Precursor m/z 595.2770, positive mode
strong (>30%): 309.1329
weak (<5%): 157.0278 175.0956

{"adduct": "[2M+Na]+", "formula": "C15H18N4O2", "fragments": "309.1329 C15H18N4NaO2+, 175.0956 C7H12N4Na+", "rdbe": "9", "groups": "amide, phenol, benzene ring", "name": "1-[3-(3,5-dimethyl-1H-1,2,4-triazol-1-yl)azetidin-1-yl]-2-(2-hydroxyphenyl)ethan-1-one", "smiles": "Cc1nc(C)n(C2CN(C(=O)Cc3ccccc3O)C2)n1", "instrument": "Bruker timsTOF Pro 2", "collision_energy": "stepped 20/40/60 eV", "ccs": "234.5"}
